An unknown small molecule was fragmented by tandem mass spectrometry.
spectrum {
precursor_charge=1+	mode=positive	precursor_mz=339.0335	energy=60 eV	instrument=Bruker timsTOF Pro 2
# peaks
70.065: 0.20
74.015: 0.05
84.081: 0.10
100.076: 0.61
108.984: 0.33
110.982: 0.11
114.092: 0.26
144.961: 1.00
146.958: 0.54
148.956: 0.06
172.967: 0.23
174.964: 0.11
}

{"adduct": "[M+H]+", "neutral_mass": "338.0259", "formula": "C12H16Cl2N2O3S", "smiles": "O=S(=O)(NCCN1CCOCC1)c1cc(Cl)ccc1Cl"}
